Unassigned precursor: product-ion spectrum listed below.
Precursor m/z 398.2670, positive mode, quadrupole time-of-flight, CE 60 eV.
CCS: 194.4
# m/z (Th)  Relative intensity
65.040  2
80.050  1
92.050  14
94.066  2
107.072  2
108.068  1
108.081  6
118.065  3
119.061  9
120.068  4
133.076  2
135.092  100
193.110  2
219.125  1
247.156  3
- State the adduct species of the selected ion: [M+H]+
- Give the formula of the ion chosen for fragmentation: C21H32N7O+
- Major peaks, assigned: 247.156 C13H19N4O+; 135.092 C8H11N2+; 120.068 C7H8N2+; 119.061 C7H7N2+; 92.050 C6H6N+
- Mass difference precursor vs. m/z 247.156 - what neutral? C8H13N3
- Proposed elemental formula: C21H31N7O
- Name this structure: N,N-dimethyl-3-[({1-[6-(morpholin-4-yl)pyrimidin-4-yl]piperidin-3-yl}amino)methyl]pyridin-4-amine
- Structure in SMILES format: CN(C)c1ccncc1CNC1CCCN(c2cc(N3CCOCC3)ncn2)C1
